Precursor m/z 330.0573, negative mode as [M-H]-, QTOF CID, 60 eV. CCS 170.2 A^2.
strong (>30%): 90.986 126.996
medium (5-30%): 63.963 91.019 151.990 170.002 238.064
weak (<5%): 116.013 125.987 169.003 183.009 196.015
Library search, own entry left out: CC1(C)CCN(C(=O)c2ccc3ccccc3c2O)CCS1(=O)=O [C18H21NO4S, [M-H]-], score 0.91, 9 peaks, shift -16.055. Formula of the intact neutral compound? C14H18ClNO4S. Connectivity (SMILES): CC1(C)CCN(C(=O)c2cc(Cl)ccc2O)CCS1(=O)=O. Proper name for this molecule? 4-(5-chloro-2-hydroxybenzoyl)-7,7-dimethyl-1lambda6,4-thiazepane-1,1-dione.
